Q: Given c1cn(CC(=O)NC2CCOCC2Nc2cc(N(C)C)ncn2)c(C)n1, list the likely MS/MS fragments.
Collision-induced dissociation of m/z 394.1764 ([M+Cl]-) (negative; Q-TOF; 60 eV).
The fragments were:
strong (>30%): 137.082 [C6H9N4-] 236.149 262.132 [C12H16N5O2-]
medium (5-30%): 107.050 120.057 [C6H6N3-] 163.097 [C8H11N4-]
weak (<5%): 163.027
